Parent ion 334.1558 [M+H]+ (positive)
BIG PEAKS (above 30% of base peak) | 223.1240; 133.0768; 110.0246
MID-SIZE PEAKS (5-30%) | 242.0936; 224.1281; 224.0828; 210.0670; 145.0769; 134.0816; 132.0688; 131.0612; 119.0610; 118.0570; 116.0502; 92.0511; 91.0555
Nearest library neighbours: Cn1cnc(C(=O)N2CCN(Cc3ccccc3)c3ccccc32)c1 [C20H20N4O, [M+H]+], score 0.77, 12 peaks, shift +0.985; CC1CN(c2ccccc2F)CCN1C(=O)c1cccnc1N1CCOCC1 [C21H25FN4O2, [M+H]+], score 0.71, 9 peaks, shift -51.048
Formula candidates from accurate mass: C17H20FN3O3 (-1.0 ppm), C20H19N3O2 (+2.4 ppm), C9H25ClFN7OS (-8.6 ppm); 49 CHNOPSFCl formulas within 10 ppm
Suggest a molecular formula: C20H19N3O2
Ion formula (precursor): C20H20N3O2+
What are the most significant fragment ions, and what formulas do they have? 223.1240 C15H15N2+, 133.0768 C8H9N2+, 110.0246 C5H4NO2+
Name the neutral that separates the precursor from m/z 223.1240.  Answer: C5H5NO2
SMILES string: c12ccccc1N(Cc1ccccc1)CCN2C(=O)c1ncoc1C
Exam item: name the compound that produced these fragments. 1-benzyl-4-(5-methyl-1,3-oxazole-4-carbonyl)-1,2,3,4-tetrahydroquinoxaline
Which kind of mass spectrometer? Bruker timsTOF Pro 2
Collision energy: 60 eV
CCS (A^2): 176.5
